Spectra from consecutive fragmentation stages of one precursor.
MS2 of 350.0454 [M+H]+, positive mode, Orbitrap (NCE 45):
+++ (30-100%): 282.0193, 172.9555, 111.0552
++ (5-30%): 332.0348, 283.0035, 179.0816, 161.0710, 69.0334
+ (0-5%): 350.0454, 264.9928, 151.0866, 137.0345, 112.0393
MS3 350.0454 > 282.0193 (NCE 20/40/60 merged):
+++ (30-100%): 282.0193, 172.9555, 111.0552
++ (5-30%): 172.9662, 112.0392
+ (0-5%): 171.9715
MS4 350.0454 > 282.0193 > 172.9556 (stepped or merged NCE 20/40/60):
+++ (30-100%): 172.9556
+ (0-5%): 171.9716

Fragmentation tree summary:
C16H14Cl2N3O2+ -(C4H4O)-> C12H10Cl2N3O+ -(C5H7N3)-> C7H3Cl2O+
1. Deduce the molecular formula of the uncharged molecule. C16H13Cl2N3O2
2. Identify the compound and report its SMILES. O=C(Nc1ccnc(NC(=O)C2CC2)c1)c1c(Cl)cccc1Cl
